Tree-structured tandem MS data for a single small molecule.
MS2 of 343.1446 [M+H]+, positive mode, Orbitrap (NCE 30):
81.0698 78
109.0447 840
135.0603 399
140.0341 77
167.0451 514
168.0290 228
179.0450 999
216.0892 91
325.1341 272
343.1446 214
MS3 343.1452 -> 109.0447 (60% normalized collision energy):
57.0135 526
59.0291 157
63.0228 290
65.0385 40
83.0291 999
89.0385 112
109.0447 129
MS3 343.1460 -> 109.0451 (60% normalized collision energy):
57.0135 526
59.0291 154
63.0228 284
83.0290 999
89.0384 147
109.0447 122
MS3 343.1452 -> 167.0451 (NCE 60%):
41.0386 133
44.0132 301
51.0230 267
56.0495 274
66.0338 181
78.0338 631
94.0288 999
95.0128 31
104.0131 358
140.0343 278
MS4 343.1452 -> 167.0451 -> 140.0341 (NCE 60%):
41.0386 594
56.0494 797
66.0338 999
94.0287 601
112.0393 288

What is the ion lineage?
C19H20FN2O3+ -(C12H14N2O3)-> C7H6F+
C19H20FN2O3+ -(C12H14N2O3)-> C7H6F+
C19H20FN2O3+ -(C12H13F)-> C7H7N2O3+ -(CHN)-> C6H6NO3+
Q: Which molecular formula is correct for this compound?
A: C19H19FN2O3
Q: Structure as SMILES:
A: n1c(C(=O)O)cccc1C(=O)N1CCCCC1Cc1ccc(F)cc1
